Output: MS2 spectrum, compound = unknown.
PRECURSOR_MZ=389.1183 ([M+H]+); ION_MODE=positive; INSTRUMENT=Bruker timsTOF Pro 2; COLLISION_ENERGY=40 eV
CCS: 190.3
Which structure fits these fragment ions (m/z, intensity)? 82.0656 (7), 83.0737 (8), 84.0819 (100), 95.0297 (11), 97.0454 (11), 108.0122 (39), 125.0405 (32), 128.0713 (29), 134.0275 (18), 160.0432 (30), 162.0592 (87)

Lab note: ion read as [M+H]+, so M = 389.1183 - 1.0073 = 388.1110 Da.
formula_candidates=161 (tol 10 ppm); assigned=C16H21FN2O6S; error=+1.5 ppm; rdbe=7
Major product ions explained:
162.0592 C6H12NO2S+, loss of C10H10FNO4
160.0432 C6H10NO2S+, loss of C10H12FNO4
134.0275 C4H8NO2S+, loss of C12H14FNO4
128.0713 C6H10NO2+, loss of C10H12FNO4S
125.0405 C7H6FO+, loss of C9H16N2O5S
108.0122 C2H6NO2S+, loss of C14H16FNO4
97.0454 C6H6F+, loss of C10H16N2O6S
95.0297 C6H4F+, loss of C10H18N2O6S
84.0819 C5H10N+, loss of C11H12FNO6S; tetrahydropyridinium (piperidine type)
Which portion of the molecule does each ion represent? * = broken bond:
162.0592 *C1CCN(S(C)(=O)=O)CC1
160.0432 *C1CCN(S(C)(=O)=O)CC1
125.0405 *COc1ccc(F)cc1
97.0454 *c1ccc(F)cc1
Output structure CS(=O)(=O)N1CCC(N(CC(=O)O)C(=O)COc2ccc(F)cc2)CC1, formula C16H21FN2O6S.
